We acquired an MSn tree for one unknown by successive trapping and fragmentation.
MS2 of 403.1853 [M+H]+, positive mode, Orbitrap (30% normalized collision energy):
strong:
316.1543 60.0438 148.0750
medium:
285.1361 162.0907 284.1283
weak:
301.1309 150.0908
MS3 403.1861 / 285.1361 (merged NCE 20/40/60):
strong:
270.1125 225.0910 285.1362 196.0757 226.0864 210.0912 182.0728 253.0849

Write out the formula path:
C21H27N2O6+, minus C4H8NO3 gives C17H19NO3+
{"formula": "C21H26N2O6", "class": "Phenylpropanoids and polyketides / Stilbenes", "smiles": "COc1ccc(C=Cc2cc(OC)c(OC)c(OC)c2)cc1NC(=O)C(N)CO", "name": "Ombrabulin"}
